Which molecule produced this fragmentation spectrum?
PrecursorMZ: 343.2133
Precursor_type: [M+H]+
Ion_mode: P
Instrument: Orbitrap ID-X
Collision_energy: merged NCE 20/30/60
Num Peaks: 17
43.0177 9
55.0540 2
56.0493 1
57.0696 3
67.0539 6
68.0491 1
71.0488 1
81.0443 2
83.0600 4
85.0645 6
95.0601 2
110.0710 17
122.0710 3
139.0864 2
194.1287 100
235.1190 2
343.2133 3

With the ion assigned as [M+H]+, the free molecule has mass 343.2133 - 1.0073 = 342.2060.
Neutral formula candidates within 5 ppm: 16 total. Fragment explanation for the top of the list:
C19H26N4O2 +1.3 ppm, 100%
C16H27FN4O3 -2.0 ppm, 99%
C9H24F2N10O2 +2.5 ppm, 84%
C14H27ClN8 +3.8 ppm, 88%
C19H26N4O2 explains the most fragment signal, so it is taken as the formula (+1.3 ppm, 9 rings plus double bonds).
Annotated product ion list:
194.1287 C10H16N3O+, loss of C9H11NO
110.0710 C5H8N3+, loss of C14H19NO2
85.0645 C5H9O+, loss of C14H18N4O
83.0600 C4H7N2+, loss of C15H20N2O2
67.0539 C5H7+, loss of C14H20N4O2
57.0696 C4H9+, loss of C15H18N4O2; butyl cation
43.0177 C2H3O+, loss of C17H24N4O
Rough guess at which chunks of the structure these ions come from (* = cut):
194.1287 *C(C)Nc1cnn(CC2CCCO2)c1
110.0710 *C(C)Nc1cnn(*)c1
85.0645 *CC1CCCO1
83.0600 *Cn1cc(*)cn1
Candidate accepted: C(C1CCCO1)n1cc(NC(C)C(=O)Nc2ccc(C)c(C)c2)cn1, C19H26N4O2.
